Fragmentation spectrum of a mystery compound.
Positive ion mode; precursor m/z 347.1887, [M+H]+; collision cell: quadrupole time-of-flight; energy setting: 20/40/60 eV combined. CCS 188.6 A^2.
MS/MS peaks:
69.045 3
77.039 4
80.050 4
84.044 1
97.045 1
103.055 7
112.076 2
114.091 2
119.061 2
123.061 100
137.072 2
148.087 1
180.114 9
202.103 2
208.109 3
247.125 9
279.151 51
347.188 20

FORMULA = C18H23FN4O2
SMILES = COC1CC(c2ncc[nH]2)N(CC(=O)NCc2ccc(C)c(F)c2)C1
